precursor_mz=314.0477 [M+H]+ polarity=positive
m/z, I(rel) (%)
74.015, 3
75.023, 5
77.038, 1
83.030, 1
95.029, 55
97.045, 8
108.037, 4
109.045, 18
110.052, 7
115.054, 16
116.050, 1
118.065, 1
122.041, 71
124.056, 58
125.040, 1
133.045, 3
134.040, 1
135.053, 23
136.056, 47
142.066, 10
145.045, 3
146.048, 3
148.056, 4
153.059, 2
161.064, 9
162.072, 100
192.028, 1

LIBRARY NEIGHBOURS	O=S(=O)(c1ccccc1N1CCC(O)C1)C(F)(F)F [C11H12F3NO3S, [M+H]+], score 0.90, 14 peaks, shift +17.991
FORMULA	C11H11F4NO3S
FRAGMENTS	162.072 C10H9FN+; 124.056 C7H7FN+; 122.041 C7H5FN+
DIAGNOSTIC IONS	109.045 = fluorobenzyl
RDBE	5
SMILES	Fc1ccc(N2CCC(O)C2)c(S(=O)(=O)C(F)(F)F)c1
INSTRUMENT	Bruker timsTOF Pro 2
COLLISION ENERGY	60 eV
CCS	154.8
